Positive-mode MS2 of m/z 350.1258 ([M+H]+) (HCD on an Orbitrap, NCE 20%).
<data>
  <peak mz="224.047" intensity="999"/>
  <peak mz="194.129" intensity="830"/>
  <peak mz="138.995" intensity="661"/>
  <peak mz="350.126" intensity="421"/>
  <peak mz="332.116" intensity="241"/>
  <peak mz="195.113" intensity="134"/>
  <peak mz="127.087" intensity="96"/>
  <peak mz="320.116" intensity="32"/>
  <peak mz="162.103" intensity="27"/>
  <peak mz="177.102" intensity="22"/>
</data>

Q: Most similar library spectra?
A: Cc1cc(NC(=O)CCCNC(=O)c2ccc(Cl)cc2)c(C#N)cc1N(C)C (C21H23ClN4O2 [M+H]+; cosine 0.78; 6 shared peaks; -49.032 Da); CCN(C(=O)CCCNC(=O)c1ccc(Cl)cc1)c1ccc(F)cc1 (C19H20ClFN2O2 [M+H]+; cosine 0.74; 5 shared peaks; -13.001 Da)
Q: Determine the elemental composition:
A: C17H20ClN3O3
Q: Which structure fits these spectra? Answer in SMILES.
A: COCCn1cc(C2OCCC2NC(=O)c2ccc(Cl)cc2)cn1
